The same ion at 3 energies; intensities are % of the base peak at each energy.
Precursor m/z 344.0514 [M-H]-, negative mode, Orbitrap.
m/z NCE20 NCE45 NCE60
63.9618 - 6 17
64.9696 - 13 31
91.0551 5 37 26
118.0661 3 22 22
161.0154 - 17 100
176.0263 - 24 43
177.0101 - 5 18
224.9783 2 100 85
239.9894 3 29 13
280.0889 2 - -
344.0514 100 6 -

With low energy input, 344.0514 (C18H15ClNO2S-) is the prominent product ion; with high energy input, 161.0154 (C10H6Cl-) is.
Which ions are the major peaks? 239.9894 C10H7ClNO2S-, 224.9783 C10H6ClO2S-, 161.0154 C10H6Cl-, 118.0661 C8H8N-, 91.0551 C7H7-, 64.9696 HO2S-, 63.9618 O2S-
Identify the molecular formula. C18H16ClNO2S
Connectivity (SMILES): O=S(=O)(NCCc1ccccc1)c1ccc(Cl)c2ccccc12
Compound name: 4-chloro-N-(2-phenylethyl)-1-naphthalenesulfonamide
